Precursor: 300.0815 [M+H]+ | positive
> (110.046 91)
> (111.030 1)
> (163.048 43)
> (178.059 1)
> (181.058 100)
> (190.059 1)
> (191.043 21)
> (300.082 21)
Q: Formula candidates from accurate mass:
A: C10H8F3N7O (-0.1 ppm), C12H11F6NO (-0.9 ppm), C8H13N9S2 (+2.3 ppm); 24 CHNOPSFCl formulas within 5 ppm
Q: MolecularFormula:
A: C10H8F3N7O
Q: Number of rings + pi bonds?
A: 9
Q: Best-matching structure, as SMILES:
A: FC(F)(F)Cn1ccc(Cc2nc(-c3ncn[nH]3)no2)n1
Q: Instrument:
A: Orbitrap ID-X
Q: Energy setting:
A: NCE 30
